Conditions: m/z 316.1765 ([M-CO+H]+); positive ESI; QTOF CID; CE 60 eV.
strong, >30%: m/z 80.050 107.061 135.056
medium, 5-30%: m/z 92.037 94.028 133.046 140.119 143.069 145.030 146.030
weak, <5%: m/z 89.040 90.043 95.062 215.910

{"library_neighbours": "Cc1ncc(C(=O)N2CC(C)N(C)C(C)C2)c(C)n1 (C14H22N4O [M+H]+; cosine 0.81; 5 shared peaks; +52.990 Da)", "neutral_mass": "343.1644", "formula": "C17H21N5O3", "groups": "carboxylic acid, amide, benzene ring, piperidine", "smiles": "O=C(O)C1CCCN(C(=O)CCCn2nnc(-c3ccccc3)n2)C1", "name": "1-[4-(5-phenyl-2H-1,2,3,4-tetrazol-2-yl)butanoyl]piperidine-3-carboxylic acid"}
